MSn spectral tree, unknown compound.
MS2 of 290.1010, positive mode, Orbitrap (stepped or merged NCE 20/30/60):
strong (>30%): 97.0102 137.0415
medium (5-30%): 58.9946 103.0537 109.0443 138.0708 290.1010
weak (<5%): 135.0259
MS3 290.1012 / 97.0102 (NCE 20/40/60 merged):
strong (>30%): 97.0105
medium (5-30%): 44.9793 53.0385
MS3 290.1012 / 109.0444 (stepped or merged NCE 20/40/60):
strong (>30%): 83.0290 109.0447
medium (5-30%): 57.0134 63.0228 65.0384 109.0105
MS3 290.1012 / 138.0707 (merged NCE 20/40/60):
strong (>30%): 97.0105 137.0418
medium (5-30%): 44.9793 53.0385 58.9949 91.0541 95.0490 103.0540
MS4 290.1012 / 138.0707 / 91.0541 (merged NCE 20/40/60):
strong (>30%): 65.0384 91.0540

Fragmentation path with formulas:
C16H17FNOS+, minus C11H12FNO gives C5H5S+
C16H17FNOS+, minus C9H11NOS gives C7H6F+
C16H17FNOS+, minus C8H8OS gives C8H9FN+, minus CH2FN gives C7H7+
Q: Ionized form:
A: [M+H-H2O]+
Q: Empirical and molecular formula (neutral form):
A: C16H18FNO2S
Q: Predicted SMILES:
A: CC(O)(CNC(=O)Cc1ccc(F)cc1)Cc1ccsc1
